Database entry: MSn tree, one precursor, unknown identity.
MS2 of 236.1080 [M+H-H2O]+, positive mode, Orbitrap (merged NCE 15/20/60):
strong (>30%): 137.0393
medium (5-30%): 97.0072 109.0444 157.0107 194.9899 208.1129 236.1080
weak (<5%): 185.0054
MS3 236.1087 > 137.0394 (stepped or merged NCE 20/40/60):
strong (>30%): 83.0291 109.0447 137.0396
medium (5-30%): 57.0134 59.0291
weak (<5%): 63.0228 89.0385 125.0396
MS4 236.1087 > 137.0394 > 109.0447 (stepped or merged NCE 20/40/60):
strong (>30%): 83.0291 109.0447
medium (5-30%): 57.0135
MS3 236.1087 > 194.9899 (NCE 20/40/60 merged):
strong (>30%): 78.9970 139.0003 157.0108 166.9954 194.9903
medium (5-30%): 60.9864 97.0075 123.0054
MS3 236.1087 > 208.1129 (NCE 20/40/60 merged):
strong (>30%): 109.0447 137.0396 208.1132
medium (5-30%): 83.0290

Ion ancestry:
C13H15FNO2+ -(C5H9NO)-> C8H6FO+ -(CO)-> C7H6F+
C13H15FNO2+ -(CO)-> C12H15FNO+
formula	C13H16FNO3
smiles	Cc1cc(F)ccc1C(=O)NCC(C)(C)C(=O)O
